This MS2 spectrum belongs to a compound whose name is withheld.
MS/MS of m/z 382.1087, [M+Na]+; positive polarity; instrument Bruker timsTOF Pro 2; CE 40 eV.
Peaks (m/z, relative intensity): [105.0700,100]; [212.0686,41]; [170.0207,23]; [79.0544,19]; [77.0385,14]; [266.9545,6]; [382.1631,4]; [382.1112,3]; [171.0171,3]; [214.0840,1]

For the [M+Na]+ case the neutral comes to 382.1087 - 22.9892 = 359.1195 Da.
Note: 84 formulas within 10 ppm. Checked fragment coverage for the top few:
C19H21NO4S +1.0 ppm, 97%
C11H17N7O7 +1.5 ppm, 97%
C20H17N5S -2.7 ppm, 97%
Fragment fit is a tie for C19H21NO4S and C11H17N7O7. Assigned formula C19H21NO4S (+1.0 ppm, RDBE 10).
Formulas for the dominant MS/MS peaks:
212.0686 C11H11NNaO2+, loss of C8H10O2S
170.0207 C8H5NNaO2+, loss of C11H16O2S
105.0700 C8H9+, loss of C11H12NNaO4S
79.0544 C6H7+, loss of C13H14NNaO4S
77.0385 C6H5+, loss of C13H16NNaO4S; phenyl
Which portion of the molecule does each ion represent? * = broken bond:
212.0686 *N1CCCC1c1ccc2c(c1)OCO2
105.0700 *Cc1ccccc1C
79.0544 *c1ccccc1*
77.0385 *c1ccccc1*
Everything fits Cc1ccccc1CS(=O)(=O)N1CCCC1c1ccc2c(c1)OCO2, a C19H21NO4S molecule.
Remember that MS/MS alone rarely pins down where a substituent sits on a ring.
